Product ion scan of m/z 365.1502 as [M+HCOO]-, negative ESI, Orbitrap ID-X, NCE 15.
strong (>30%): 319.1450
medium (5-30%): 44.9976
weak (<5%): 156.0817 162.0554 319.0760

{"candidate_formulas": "C10H18F2N8O2 (-0.3 ppm), C12H24N4O4S (+0.5 ppm), C20H20N2O2 (-1.5 ppm), C11H22FN6O2P (-1.8 ppm); 17 CHNOPSFCl formulas within 5 ppm", "formula": "C20H20N2O2", "smiles": "O=C(NCCc1ccc(O)cc1)C(c1ccccc1)n1cccc1"}
